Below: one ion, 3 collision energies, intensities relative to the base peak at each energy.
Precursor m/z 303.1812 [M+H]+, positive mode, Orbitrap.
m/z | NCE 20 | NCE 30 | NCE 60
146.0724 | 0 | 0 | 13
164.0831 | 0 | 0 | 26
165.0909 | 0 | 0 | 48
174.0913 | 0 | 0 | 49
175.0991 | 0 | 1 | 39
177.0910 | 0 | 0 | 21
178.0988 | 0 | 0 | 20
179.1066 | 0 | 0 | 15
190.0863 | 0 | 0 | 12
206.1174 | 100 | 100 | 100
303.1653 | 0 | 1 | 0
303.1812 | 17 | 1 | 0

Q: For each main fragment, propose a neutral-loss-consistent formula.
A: 206.1174 C12H16NO2+, 190.0863 C11H12NO2+, 179.1066 C11H15O2+, 178.0988 C11H14O2+, 177.0910 C11H13O2+, 175.0991 C11H13NO+, 174.0913 C11H12NO+, 165.0909 C10H13O2+
Q: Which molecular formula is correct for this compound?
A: C16H22N4O2
Q: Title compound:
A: 2-[(4,5-dimethyl-4H-1,2,4-triazol-3-yl)methyl]-6,7-dimethoxy-1,2,3,4-tetrahydroisoquinoline
Q: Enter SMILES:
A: C1c2cc(OC)c(OC)cc2CCN1Cc1nnc(C)n1C
